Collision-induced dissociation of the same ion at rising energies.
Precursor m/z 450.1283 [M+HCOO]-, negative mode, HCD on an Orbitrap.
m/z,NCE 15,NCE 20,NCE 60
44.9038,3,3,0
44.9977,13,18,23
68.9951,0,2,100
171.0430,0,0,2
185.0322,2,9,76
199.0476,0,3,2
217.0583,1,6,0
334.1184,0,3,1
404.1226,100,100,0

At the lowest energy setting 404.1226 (C20H17F3N3O3-) is the base peak; at the highest, 68.9951 (CF3-) is.
{"fragments": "404.1226 C20H17F3N3O3-, 68.9951 CF3-", "formula": "C20H18F3N3O3", "name": "N-[(3,4-DIHYDRO-2H-1,5-BENZODIOXEPIN-7-YL)METHYL]-2-[2-(TRIFLUOROMETHYL)-1H-1,3-BENZODIAZOL-1-YL]ACETAMIDE", "smiles": "O=C(Cn1c(C(F)(F)F)nc2ccccc21)NCc1ccc2c(c1)OCCCO2"}
